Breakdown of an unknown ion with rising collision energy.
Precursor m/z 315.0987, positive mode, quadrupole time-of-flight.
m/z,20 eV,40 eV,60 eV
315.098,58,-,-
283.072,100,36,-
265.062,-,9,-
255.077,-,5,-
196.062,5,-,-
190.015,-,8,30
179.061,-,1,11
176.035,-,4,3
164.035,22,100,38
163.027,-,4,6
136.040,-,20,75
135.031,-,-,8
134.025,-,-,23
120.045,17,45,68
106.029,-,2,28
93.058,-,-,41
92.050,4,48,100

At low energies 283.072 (C15H11N2O4+) dominates the spectrum; 92.050 (C6H6N+) does so at high energies.
1. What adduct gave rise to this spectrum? [M+H]+
2. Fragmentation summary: 283.072 C15H11N2O4+, 190.015 C9H4NO4+, 179.061 C12H7N2+, 164.035 C8H6NO3+, 136.040 C7H6NO2+, 134.025 C7H4NO2+, 120.045 C7H6NO+, 106.029 C6H4NO+
3. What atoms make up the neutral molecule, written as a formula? C16H14N2O5
4. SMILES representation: COC(=O)c1cc2c(cc1NC(=O)Cc1cccnc1)OCO2
